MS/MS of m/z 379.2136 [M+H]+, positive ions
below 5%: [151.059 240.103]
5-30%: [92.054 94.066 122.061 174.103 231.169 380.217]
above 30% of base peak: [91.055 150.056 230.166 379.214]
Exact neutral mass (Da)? 378.2056. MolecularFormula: C22H26N4O2. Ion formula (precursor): C22H27N4O2+. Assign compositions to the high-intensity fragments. 230.166 C14H20N3+, 174.103 C10H12N3+, 150.056 C8H8NO2+, 122.061 C7H8NO+, 94.066 C6H8N+, 91.055 C7H7+. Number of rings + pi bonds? 12. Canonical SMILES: Cc1ccn(CC(=O)Nc2cc(C(C)(C)C)nn2Cc2ccccc2)c(=O)c1. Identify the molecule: N-(1-benzyl-3-tert-butyl-1H-pyrazol-5-yl)-2-(4-methyl-2-oxo-1,2-dihydropyridin-1-yl)acetamide. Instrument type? Bruker timsTOF Pro 2. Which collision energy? 20/40/60 eV combined. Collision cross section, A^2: 197.0.
